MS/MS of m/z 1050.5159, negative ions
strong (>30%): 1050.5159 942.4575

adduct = [M-H]-
neutral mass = 1051.5240
formula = C52H69N13O11
class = Organic acids and derivatives > Carboxylic acids and derivatives > Amino acids, peptides, and analogues
smiles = CCC(C)C(NC(=O)C1CCCN1C(=O)C(Cc1cnc[nH]1)NC(=O)C(CCCCNC(=O)C(CCCN=C(N)N)NC(=O)OCc1ccccc1)NC(=O)C(Cc1ccc(O)cc1)NC(=O)c1cccnc1)C(=O)O
instrument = Orbitrap ID-X
collision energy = NCE 20
